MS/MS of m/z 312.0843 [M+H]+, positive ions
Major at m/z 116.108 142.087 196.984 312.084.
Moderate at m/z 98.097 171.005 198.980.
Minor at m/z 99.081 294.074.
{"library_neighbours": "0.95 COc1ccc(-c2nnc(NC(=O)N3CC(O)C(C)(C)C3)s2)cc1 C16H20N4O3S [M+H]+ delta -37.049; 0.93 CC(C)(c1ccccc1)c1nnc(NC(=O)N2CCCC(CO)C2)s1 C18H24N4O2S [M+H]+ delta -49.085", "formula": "C13H17N3O2S2", "rdbe": "7", "smiles": "N1(C(=O)Nc2nc3sc(C)cc3s2)CCC(C(C)O)C1", "instrument": "Bruker timsTOF Pro 2", "collision_energy": "20 eV", "ccs": "174.0"}
